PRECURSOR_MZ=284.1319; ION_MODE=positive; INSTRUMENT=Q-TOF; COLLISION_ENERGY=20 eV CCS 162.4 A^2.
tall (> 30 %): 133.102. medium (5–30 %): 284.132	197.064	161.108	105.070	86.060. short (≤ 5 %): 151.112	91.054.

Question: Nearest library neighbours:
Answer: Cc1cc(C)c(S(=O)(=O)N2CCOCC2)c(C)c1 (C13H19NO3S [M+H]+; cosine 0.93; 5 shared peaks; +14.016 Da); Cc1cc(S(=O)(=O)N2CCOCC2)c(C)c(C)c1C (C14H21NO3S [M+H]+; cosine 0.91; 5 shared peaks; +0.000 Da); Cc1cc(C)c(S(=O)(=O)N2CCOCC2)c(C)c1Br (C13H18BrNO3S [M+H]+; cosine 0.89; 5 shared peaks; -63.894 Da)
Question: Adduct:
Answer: [M+H]+
Question: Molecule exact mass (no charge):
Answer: 283.1242
Question: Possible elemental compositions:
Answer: C14H21NO3S (+1.4 ppm), C14H19ClFN3 (-1.9 ppm), C10H21NO8 (-7.4 ppm); 19 CHNOPSFCl formulas within 10 ppm
Question: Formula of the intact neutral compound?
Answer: C14H21NO3S
Question: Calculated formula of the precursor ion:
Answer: C14H22NO3S+
Question: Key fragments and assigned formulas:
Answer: 197.064 C10H13O2S+; 133.102 C10H13+; 86.060 C4H8NO+
Question: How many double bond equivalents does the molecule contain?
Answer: 5
Question: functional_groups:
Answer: sulfonamide; benzene ring; morpholine
Question: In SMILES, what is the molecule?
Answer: Cc1ccc(C(C)C)cc1S(=O)(=O)N1CCOCC1
